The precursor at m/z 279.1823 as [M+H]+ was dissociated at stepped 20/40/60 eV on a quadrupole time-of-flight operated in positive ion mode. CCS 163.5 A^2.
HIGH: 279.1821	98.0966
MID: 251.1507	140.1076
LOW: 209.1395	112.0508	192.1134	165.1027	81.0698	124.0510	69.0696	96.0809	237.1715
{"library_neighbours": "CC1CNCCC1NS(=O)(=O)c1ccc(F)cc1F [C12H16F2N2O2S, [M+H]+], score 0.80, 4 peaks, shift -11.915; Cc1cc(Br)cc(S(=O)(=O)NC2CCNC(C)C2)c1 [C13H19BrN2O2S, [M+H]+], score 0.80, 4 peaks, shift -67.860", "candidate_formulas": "C11H23FN4O3 (-1.4 ppm), C14H22N4O2 (+2.7 ppm), C9H23ClN8 (+5.8 ppm), C13H26O6 (+7.5 ppm); 8 CHNOPSFCl formulas within 10 ppm", "formula": "C14H22N4O2", "precursor_ion": "C14H23N4O2+", "fragments": "251.1507 C12H19N4O2+, 140.1076 C8H14NO+, 98.0966 C6H12N+", "groups": "amide, piperidine, pyrimidine", "smiles": "CCOc1cc(NCC2CCN(C(C)=O)CC2)ncn1"}
